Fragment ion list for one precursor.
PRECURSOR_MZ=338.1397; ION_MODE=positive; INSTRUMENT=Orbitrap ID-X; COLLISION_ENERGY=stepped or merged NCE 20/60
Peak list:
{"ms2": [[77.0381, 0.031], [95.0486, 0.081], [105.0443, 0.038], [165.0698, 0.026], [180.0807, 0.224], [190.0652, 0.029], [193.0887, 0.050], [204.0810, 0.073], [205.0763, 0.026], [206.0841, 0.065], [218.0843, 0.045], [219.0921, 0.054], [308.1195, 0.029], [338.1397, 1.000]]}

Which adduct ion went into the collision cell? [M+H]+. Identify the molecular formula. C21H15N5. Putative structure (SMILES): c1ccc(-c2nn(-c3ccccc3)cc2-n2nnc3ccccc32)cc1.
